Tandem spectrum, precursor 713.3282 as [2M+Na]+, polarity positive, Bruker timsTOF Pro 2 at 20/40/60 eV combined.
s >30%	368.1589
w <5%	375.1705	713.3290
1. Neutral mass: 345.1689
2. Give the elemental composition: C18H23N3O4
3. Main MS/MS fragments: 368.1589 C18H23N3NaO4+
